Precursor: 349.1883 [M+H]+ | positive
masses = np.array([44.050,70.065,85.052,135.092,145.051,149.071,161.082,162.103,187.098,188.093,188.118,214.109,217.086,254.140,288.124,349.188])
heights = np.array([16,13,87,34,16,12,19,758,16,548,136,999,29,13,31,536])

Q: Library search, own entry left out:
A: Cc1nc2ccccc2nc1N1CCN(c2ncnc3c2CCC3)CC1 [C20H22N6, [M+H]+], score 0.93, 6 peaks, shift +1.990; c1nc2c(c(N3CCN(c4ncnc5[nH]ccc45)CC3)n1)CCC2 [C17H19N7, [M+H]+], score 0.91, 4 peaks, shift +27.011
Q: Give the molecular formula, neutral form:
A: C18H20N8
Q: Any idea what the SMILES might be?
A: c1cn(-c2cc(N3CCN(c4cc(C5CC5)ncn4)CC3)ncn2)cn1
Q: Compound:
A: 4-[4-(6-cyclopropylpyrimidin-4-yl)piperazin-1-yl]-6-(1H-imidazol-1-yl)pyrimidine
Q: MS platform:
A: Orbitrap ID-X
Q: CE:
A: 45% (normalized)
